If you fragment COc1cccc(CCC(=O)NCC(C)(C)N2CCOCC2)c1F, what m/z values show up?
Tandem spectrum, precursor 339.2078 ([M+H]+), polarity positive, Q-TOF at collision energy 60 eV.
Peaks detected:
m=139.056;h=1000 [C8H8FO+],m=153.072;h=829 [C9H10FO+],m=138.049;h=645 [C8H7FO+]
m=109.046;h=309 [C7H6F+],m=103.055;h=262,m=88.076;h=132 [C4H10NO+]
m=72.082;h=112 [C4H10N+],m=77.039;h=87,m=121.046;h=87 [C8H6F+]
m=118.042;h=78,m=91.055;h=70,m=96.037;h=54 [C6H5F+]
m=133.066;h=53,m=123.062;h=49 [C8H8F+],m=105.071;h=47
m=137.041;h=42 [C8H6FO+],m=101.039;h=40,m=124.033;h=40 [C7H5FO+]
m=83.030;h=34 [C5H4F+],m=90.047;h=33
